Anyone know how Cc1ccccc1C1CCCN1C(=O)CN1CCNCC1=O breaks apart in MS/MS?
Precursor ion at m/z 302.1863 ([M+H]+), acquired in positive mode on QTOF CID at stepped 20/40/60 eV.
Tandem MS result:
• 85.077 | 675 <C4H9N2+>
• 105.071 | 29 <C8H9+>
• 113.072 | 243 <C5H9N2O+>
• 141.067 | 1000 <C6H9N2O2+>
• 145.102 | 104 <C11H13+>
• 162.128 | 222 <C11H16N+>
• 302.187 | 58 <C17H24N3O2+>
